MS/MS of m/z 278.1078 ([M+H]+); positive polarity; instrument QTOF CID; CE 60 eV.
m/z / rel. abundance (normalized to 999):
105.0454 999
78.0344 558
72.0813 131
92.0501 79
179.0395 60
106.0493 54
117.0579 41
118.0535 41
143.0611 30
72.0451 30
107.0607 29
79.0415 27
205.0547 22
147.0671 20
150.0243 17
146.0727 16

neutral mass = 277.0997
precursor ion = C12H16N5OS+
fragments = 179.0395 C7H7N4S+; 78.0344 C5H4N+; 72.0813 C4H10N+
formula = C12H15N5OS
rdbe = 8
groups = amide; thioether; pyridine
smiles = CC(Sc1n[nH]c(-c2ccccn2)n1)C(=O)N(C)C
name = N,N-dimethyl-2-{[5-(pyridin-2-yl)-1H-1,2,4-triazol-3-yl]sulfanyl}propanamide
